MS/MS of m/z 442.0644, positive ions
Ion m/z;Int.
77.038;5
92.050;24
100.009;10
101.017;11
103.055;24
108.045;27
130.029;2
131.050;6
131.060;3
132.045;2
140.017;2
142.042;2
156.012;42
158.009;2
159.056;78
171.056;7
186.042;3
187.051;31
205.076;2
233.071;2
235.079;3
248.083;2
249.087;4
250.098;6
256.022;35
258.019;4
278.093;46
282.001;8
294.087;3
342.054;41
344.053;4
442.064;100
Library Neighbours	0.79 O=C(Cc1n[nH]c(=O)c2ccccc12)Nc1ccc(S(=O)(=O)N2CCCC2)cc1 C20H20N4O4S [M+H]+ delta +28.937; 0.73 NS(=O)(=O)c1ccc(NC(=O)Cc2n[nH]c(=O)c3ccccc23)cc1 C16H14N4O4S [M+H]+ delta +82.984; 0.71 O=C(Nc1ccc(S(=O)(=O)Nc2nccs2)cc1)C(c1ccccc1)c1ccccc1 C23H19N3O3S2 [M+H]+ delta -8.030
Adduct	[M+H]+
Neutral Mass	441.0565
Formula	C19H15N5O4S2
Fragments	278.093 C16H12N3O2+, 159.056 C9H7N2O+, 156.012 C6H6NO2S+
Diagnostic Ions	77.038 = phenyl
Smiles	O=C(Cc1n[nH]c(=O)c2ccccc12)Nc1ccc(S(=O)(=O)Nc2nccs2)cc1
Instrument	Bruker timsTOF Pro 2
Collision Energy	20/40/60 eV combined
Ccs	186.8
